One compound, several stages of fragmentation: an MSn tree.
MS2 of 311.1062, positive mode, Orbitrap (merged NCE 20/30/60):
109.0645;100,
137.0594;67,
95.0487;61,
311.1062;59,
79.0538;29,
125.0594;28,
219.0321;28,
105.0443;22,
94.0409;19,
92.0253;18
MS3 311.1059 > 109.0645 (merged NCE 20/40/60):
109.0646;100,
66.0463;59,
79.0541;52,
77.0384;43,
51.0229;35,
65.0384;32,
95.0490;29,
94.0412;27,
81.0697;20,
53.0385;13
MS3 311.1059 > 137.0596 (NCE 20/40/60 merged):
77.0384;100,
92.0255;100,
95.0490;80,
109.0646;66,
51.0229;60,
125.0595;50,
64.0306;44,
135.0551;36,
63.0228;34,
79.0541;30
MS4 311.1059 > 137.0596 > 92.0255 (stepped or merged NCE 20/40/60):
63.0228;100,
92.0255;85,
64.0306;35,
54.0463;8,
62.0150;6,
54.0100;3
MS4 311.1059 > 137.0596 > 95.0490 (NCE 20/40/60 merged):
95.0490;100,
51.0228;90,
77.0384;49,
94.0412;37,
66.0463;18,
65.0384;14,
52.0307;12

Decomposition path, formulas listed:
C14H19N2O4S+ -(C7H10N2O3S)-> C7H9O+
C14H19N2O4S+ -(C6H10N2O2S)-> C8H9O2+ -(C2H5O)-> C6H4O+
C14H19N2O4S+ -(C6H10N2O2S)-> C8H9O2+ -(C2H2O)-> C6H7O+
{"adduct": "[M+H]+", "formula": "C14H18N2O4S", "smiles": "CCCc1nccn1S(=O)(=O)c1cc(OC)ccc1OC"}
